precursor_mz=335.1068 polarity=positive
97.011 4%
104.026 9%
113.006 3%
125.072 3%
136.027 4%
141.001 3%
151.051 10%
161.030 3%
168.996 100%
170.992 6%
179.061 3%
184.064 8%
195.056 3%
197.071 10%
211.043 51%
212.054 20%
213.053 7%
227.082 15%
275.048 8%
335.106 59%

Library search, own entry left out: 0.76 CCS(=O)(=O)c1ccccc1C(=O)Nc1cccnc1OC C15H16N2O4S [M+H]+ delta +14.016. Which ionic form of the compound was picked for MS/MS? [M+H]+. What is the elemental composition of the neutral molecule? C16H18N2O4S. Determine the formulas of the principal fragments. 227.082 C13H11N2O2+, 211.043 C10H11O3S+, 168.996 C7H5O3S+. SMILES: c1ccc(C(=O)Nc2ccc(OC)nc2)c(S(=O)(=O)CCC)c1. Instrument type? Bruker timsTOF Pro 2. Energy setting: 20/40/60 eV combined. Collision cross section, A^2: 176.5.
